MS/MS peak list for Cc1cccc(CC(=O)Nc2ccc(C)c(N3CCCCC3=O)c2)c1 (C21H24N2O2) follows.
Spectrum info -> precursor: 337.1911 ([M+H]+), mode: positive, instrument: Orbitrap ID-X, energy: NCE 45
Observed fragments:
TALL, above 30% of base peak: 105.070 [C8H9+] 205.133 [C12H17N2O+] | MEDIUM, 5-30%: 106.065 [C7H8N+] 319.181 [C21H23N2O+] 337.191 [C21H25N2O2+] | SHORT, below 5%: 187.123 [C12H15N2+] 188.107 [C12H14NO+]
